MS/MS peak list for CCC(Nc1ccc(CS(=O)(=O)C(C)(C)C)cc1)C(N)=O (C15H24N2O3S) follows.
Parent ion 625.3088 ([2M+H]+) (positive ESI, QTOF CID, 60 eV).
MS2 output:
146.097 | 28 / 191.118 | 100 / 268.137 | 7
